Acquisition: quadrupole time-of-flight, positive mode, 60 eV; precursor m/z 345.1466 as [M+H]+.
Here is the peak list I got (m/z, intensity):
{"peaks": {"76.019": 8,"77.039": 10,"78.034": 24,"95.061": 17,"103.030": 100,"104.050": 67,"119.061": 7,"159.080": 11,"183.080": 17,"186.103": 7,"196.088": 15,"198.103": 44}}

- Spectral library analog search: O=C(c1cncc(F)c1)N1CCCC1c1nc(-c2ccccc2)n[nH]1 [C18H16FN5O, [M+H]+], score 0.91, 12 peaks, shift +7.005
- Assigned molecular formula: C19H16N6O
- Peak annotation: 198.103 C12H12N3+; 103.030 C6H3N2+; 78.034 C5H4N+
- Please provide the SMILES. N#Cc1ccc(C(=O)N2CCCC2c2nc(-c3ccccc3)n[nH]2)nc1
